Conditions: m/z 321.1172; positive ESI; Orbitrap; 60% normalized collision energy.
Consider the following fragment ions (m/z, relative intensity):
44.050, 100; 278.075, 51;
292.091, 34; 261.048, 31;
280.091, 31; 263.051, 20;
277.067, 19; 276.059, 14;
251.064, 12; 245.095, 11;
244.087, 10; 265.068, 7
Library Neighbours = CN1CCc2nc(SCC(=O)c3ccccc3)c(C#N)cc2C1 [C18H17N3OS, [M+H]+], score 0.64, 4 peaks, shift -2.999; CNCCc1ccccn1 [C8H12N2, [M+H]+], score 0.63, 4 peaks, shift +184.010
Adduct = [M+H]+
Formula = C18H16N4S
Fragments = 292.091 C17H14N3S+, 280.091 C16H14N3S+, 278.075 C16H12N3S+, 277.067 C16H11N3S+, 276.059 C16H10N3S+, 263.051 C15H9N3S+, 261.048 C16H9N2S+, 44.050 C2H6N+
Rdbe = 13
Smiles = CN1CCc2nc3sc(C#N)c(N)c3c(-c3ccccc3)c2C1
